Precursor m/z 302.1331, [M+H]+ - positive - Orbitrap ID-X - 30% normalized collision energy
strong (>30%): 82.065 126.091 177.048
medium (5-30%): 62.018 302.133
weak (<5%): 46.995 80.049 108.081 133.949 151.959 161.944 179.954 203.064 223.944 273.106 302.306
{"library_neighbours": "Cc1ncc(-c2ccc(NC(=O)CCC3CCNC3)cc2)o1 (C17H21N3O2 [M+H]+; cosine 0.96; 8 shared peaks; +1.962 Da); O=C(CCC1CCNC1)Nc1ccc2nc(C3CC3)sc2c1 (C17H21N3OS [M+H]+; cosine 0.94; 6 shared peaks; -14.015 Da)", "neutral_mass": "301.1249", "candidate_formulas": "C13H20FN3O2S (-0.7 ppm), C15H24ClNOS (-3.0 ppm), C16H19N3OS (+3.1 ppm); 13 CHNOPSFCl formulas within 5 ppm", "formula": "C16H19N3OS", "smiles": "O=C(CCC1CCNC1)Nc1ccc(-c2nccs2)cc1"}
